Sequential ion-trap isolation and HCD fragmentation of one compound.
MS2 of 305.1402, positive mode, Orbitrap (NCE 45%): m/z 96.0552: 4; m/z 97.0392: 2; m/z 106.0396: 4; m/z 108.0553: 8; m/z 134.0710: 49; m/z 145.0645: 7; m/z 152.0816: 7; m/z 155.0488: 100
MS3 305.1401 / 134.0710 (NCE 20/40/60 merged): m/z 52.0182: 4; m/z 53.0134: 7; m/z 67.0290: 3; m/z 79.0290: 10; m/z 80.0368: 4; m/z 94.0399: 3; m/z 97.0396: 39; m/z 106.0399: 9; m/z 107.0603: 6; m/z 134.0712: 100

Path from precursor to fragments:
C18H17N4O+, minus C11H9NO gives C7H8N3+
{"adduct": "[M+H]+", "formula": "C18H16N4O", "smiles": "C1C(Nc2ncccn2)CN1C(=O)c1cccc2ccccc12"}
